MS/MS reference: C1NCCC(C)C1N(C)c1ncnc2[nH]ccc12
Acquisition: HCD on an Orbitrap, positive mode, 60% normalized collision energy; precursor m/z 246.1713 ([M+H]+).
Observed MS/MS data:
peaks <- data.frame(x = c(41.0384, 42.0336, 56.0492, 69.0695, 70.0648, 81.0695, 98.0961, 132.0555, 134.0585, 149.0820, 173.0822),
  intensity = c(6, 10, 35, 33, 6, 2, 42, 2, 3, 100, 18),
  assignment = c("C3H5+", "C2H4N+", "C3H6N+", "C5H9+", "C4H8N+", "C6H9+", "C6H12N+", "C7H6N3+", "C6H6N4+", "C7H9N4+", "C9H9N4+"))
